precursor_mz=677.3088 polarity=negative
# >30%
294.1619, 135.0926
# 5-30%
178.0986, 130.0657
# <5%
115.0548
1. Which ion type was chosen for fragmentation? [2M-H]-
2. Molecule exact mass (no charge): 339.1583
3. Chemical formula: C19H21N3O3
4. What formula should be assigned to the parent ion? C38H41N6O6-
5. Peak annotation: 294.1619 C18H20N3O-, 178.0986 C9H12N3O-, 135.0926 C8H11N2-, 130.0657 C9H8N-, 115.0548 C9H7-
6. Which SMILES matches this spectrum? n1cc(C(=O)NC2CC(C(=O)O)c3ccccc32)c(C)nc1C(C)C
7. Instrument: Bruker timsTOF Pro 2
8. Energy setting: 60 eV
9. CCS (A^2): 252.5
